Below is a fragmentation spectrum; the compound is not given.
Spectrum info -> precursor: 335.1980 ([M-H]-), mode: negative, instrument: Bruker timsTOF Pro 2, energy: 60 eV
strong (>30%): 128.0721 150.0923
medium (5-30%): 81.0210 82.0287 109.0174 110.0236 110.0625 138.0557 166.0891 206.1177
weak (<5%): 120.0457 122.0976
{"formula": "C18H28N2O4", "smiles": "O=C(O)C1CCCCN1C(=O)C1CC(=O)N(C2CCCCCC2)C1"}
